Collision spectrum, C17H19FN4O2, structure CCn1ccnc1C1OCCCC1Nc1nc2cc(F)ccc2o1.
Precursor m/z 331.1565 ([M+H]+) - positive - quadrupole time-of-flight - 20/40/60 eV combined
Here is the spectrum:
{81.0447 7% = C4H5N2+; 82.0525 15% = C4H6N2+; 109.0762 10% = C6H9N2+; 110.0841 15% = C6H10N2+; 123.0557 11% = C6H7N2O+; 151.0870 46% = C8H11N2O+; 179.1185 100%; 331.1572 78% = C17H20FN4O2+}
